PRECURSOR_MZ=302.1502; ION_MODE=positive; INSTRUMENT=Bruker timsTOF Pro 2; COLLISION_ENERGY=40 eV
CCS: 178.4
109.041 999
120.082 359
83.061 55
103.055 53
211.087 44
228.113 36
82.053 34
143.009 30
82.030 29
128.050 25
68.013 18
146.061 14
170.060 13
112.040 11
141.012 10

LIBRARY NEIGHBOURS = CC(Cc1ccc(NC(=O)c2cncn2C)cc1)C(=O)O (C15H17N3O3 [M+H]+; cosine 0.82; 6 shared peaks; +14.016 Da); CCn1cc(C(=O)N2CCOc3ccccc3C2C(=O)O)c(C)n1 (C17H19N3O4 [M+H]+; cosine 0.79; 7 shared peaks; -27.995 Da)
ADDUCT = [M+H]+
FORMULA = C16H19N3O3
GROUPS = ester, amide, benzene ring, pyrazole
SMILES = O=C(NC(Cc1ccccc1)C(=O)OCC)c1cn[nH]c1C
